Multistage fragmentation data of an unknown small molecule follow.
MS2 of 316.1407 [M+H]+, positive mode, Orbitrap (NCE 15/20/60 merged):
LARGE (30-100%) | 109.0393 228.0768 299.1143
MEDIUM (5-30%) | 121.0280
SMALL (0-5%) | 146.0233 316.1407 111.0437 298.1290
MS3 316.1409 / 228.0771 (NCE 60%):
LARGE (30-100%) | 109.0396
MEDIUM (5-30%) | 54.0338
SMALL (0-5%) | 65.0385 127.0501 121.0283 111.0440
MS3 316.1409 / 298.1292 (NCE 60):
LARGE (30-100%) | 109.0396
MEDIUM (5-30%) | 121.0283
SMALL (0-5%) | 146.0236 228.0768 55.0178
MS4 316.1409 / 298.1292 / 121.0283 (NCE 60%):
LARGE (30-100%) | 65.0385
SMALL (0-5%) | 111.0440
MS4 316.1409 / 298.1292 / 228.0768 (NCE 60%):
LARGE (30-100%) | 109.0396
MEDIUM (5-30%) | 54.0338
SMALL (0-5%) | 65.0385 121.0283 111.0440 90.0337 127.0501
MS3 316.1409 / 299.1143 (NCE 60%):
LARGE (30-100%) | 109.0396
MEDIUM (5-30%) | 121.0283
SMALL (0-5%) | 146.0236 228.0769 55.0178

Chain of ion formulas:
C15H18N5O3+, minus C3H8N2O gives C12H10N3O2+
C15H18N5O3+, minus H2O gives C15H16N5O2+, minus C3H6N2 gives C12H10N3O2+
C15H18N5O3+, minus H3N gives C15H15N4O3+
Formula: C15H17N5O3
Smiles: Cn1nccc1C(=O)Nc1ccc(C(=O)NCCC(N)=O)cc1
Name: N-{4-[(2-carbamoylethyl)carbamoyl]phenyl}-1-methyl-1H-pyrazole-5-carboxamide
